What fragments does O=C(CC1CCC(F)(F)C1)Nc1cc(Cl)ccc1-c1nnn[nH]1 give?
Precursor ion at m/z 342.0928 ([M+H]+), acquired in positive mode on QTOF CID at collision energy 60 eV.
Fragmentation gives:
mz,intensity,formula
77.0391,431,C6H5+
79.0547,432,C6H7+
85.0453,999,C5H6F+
99.0610,438,C6H8F+
104.0498,97,
105.0576,102,
106.0528,31,
109.0452,41,C7H6F+
113.0166,100,
117.0455,21,
133.0639,205,
140.0266,575,C7H7ClN+
152.0140,23,
153.0210,60,
